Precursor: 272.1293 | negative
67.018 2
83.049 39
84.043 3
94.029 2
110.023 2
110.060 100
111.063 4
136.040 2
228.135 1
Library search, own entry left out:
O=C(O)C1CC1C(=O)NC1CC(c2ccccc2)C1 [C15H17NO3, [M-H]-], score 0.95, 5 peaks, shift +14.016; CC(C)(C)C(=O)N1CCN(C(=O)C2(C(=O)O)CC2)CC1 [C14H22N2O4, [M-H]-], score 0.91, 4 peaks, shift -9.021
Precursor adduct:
[M-H]-
Which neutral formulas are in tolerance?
C16H19NO3 (+0.3 ppm), C13H20FNO4 (-3.9 ppm), C11H19F4NO2 (+5.1 ppm), C14H18F3NO (+9.3 ppm); 14 CHNOPSFCl formulas within 10 ppm
Formula:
C16H19NO3
What's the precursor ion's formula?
C16H18NO3-
Annotate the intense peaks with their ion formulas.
110.060 C6H8NO-, 83.049 C5H7O-
Functional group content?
carboxylic acid, amide, benzene ring
Structure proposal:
CC1(c2ccccc2)CC(NC(=O)C2CC2C(=O)O)C1
Instrument:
Bruker timsTOF Pro 2
Collision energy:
40 eV
Collision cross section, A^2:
183.0
